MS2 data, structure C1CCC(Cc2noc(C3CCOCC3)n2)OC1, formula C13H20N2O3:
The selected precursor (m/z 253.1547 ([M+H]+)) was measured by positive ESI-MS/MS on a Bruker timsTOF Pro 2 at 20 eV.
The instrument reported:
# abundant, above 30% of base peak
141.1029 [C7H13N2O+] 253.1554 [C13H21N2O3+]
# less abundant, 5-30%
123.0922 [C7H11N2+] 85.0648 [C5H9O+] 124.0760 111.0917 [C6H11N2+] 235.1443 [C13H19N2O2+]
# low abundance, below 5%
113.0601
CCS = 155.1
